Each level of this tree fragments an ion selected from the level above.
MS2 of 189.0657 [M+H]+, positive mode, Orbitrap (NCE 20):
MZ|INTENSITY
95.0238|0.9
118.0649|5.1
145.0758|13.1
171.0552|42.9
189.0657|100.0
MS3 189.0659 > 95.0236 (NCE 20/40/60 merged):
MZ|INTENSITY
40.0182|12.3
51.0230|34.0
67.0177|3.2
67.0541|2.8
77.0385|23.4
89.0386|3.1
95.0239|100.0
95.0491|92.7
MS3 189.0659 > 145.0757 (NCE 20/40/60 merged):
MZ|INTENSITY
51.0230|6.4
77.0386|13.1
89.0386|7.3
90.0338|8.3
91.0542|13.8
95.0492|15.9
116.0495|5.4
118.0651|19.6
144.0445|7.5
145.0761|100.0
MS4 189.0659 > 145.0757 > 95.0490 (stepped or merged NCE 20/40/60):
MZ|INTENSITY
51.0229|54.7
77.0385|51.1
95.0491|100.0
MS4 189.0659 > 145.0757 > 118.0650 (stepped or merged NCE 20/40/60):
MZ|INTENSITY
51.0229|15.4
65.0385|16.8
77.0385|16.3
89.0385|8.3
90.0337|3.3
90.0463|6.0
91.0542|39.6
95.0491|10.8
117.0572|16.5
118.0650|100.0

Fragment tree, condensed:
C10H9N2O2+ -(C6H6O)-> C4H3N2O+
C10H9N2O2+ -(CO2)-> C9H9N2+ -(CHN)-> C8H8N+
{"formula": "C10H8N2O2", "smiles": "O=C(O)c1ccnn1-c1ccccc1", "name": "1-phenyl-1H-pyrazole-5-carboxylic acid"}
